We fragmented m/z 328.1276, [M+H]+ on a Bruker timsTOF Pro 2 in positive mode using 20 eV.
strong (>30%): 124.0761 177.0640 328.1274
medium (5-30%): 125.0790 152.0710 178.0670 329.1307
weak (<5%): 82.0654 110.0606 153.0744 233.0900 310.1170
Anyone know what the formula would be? C15H16F3N3O2
MS2 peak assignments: 177.0640 C7H8F3N2+; 152.0710 C8H10NO2+; 124.0761 C7H10NO+; 82.0654 C5H8N+
What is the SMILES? c1ccnc(N(CC(F)(F)F)C(=O)C(C)c2c(C)noc2C)c1
